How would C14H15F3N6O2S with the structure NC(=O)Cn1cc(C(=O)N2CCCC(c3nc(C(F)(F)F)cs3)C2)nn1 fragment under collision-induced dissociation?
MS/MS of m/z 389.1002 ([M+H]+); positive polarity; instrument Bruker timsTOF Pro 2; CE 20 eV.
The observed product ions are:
strong (>30%): 237.068 [C9H12F3N2S+] 361.095 389.101 [C14H16F3N6O2S+]
medium (5-30%): 125.035 316.073 305.058 263.046 [C10H10F3N2OS+] 127.050 97.040 235.051 239.064
weak (<5%): 363.093 208.040 [C8H9F3NS+] 344.069 334.084 139.087
CCS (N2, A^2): 181.4
